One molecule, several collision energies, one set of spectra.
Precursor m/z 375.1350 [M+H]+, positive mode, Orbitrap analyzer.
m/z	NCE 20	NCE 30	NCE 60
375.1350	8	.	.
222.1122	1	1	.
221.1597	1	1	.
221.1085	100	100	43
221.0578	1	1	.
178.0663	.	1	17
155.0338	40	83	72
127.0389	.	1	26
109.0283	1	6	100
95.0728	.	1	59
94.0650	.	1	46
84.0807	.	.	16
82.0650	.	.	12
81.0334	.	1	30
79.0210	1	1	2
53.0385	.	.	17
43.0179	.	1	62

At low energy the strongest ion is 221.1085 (C12H14FN2O+), but at high energy 109.0283 (C6H5O2+) outgrows it.
{"fragments": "221.1085 C12H14FN2O+; 178.0663 C10H9FNO+; 155.0338 C7H7O4+; 127.0389 C6H7O3+; 109.0283 C6H5O2+; 95.0728 C6H9N+; 94.0650 C6H8N+; 84.0807 C5H10N+", "formula": "C19H19FN2O5", "smiles": "c1cc(F)cc2onc(C3CCN(Cc4oc(CO)cc(=O)c4O)CC3)c12"}
